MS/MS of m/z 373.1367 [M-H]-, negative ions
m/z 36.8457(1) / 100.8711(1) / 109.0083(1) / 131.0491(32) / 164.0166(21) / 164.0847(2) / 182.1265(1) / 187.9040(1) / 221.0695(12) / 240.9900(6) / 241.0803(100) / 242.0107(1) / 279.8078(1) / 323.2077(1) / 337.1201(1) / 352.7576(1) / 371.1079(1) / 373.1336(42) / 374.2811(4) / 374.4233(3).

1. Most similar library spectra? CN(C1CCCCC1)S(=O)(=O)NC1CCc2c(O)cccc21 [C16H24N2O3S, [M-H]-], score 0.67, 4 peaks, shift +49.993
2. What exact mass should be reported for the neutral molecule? 374.1442
3. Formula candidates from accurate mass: C20H20F2N2O3 (-0.6 ppm), C13H17F3N8O2 (+3.5 ppm), C15H26F4N2S2 (-9.0 ppm); 101 CHNOPSFCl formulas within 10 ppm
4. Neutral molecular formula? C20H20F2N2O3
5. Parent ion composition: C20H19F2N2O3-
6. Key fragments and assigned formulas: 241.0803 C11H11F2N2O2-; 131.0491 C9H7O-
7. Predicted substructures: amide, phenol, benzene ring, piperazine, aryl fluoride
8. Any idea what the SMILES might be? Cc1ccc(CC(=O)N2CCN(C(=O)c3c(F)ccc(O)c3F)CC2)cc1
9. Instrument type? Bruker timsTOF Pro 2
10. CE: 40 eV
11. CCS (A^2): 194.8
